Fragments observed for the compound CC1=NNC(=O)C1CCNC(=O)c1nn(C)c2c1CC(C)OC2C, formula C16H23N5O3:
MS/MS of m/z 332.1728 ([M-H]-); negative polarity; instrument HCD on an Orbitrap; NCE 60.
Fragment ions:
| m/z | rel. int. |
|---|---|
| 41.9981 | 100 |
| 55.0296 | 14 |
| 69.0089 | 17 |
| 80.0501 | 87 |
| 123.0560 | 11 |
| 137.0715 | 23 |
| 164.0825 | 29 |
